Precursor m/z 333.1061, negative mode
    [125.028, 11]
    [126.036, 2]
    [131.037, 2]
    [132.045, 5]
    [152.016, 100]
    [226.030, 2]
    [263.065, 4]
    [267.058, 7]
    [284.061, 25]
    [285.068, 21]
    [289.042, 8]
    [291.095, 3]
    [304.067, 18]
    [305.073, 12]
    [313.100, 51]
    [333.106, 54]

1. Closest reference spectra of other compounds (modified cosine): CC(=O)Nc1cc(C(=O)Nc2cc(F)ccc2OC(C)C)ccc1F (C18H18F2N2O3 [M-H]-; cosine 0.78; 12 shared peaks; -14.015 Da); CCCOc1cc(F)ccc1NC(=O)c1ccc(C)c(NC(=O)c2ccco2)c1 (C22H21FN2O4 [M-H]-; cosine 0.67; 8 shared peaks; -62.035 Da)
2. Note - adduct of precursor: [M-H]-
3. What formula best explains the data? C17H16F2N2O3
4. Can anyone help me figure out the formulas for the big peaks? 313.100 C17H14FN2O3-; 284.061 C15H9FN2O3-; 152.016 C7H3FNO2-
5. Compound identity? 3-acetamido-N-(2-ethoxy-5-fluorophenyl)-4-fluorobenzamide
6. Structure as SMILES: CCOc1ccc(F)cc1NC(=O)c1ccc(F)c(NC(C)=O)c1
7. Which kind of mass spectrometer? Bruker timsTOF Pro 2
8. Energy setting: stepped 20/40/60 eV
9. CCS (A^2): 176.6
